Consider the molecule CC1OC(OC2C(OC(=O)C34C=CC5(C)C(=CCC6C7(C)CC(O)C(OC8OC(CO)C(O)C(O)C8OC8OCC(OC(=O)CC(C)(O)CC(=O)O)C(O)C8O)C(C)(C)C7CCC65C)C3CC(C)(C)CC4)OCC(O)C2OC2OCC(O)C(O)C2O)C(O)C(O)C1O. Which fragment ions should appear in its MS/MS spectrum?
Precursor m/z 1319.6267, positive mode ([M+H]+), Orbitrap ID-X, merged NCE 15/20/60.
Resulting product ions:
+++, above 30% of base peak: 69.033 [C4H5O+], 83.049 [C5H7O+], 97.028 [C5H5O2+], 111.044 [C6H7O2+], 175.060 [C7H11O5+], 225.076, 241.071 [C11H13O6+], 259.081 [C11H15O7+], 277.092 [C11H17O8+], 369.120, 387.129, 405.140 [C17H25O11+]. ++, 5-30%: 127.039 [C6H7O3+], 453.336, 471.348, 549.181.
